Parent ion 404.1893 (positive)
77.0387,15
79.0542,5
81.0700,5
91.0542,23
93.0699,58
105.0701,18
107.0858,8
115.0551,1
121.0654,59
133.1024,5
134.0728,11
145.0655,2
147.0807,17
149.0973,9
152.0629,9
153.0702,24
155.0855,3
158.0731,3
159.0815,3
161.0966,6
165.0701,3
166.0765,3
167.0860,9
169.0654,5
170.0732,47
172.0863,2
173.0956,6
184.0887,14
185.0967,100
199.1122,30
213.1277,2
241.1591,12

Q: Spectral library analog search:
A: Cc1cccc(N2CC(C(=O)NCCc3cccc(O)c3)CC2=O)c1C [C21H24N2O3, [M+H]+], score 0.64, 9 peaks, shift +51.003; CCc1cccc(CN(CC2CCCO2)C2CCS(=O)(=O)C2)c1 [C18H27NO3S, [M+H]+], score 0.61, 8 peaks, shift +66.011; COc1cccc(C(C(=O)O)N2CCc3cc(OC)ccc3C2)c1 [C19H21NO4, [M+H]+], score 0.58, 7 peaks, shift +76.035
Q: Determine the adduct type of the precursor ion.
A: [M+H]+
Q: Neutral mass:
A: 403.1817
Q: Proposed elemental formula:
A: C22H29NO4S
Q: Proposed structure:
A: COc1ccc(C23CC4CC(CC(C(=O)NC5CCS(=O)(=O)C5)(C4)C2)C3)cc1
Q: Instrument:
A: Bruker timsTOF Pro 2
Q: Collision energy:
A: 60 eV
Q: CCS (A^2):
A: 201.7
